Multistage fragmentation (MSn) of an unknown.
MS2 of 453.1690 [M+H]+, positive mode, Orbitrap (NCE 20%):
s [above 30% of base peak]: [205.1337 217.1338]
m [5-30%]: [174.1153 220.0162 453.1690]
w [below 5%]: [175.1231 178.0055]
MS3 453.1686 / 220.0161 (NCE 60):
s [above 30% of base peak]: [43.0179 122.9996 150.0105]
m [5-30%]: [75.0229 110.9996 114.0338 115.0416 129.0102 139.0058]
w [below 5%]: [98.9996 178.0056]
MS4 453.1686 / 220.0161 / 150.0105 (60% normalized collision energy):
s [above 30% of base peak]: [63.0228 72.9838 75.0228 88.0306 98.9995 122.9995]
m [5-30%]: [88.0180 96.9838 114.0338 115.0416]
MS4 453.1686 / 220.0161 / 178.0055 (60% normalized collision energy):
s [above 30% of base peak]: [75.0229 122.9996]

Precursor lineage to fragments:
C24H26ClN4O3+, minus C13H19N3O gives C11H7ClNO2+, minus C3H2O2 gives C8H5ClN+
C24H26ClN4O3+, minus C13H19N3O gives C11H7ClNO2+, minus C2H2O gives C9H5ClNO+
{"formula": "C24H25ClN4O3", "smiles": "CC(=O)N1CCN(c2ccccc2CNC(=O)c2c(-c3ccccc3Cl)noc2C)CC1"}
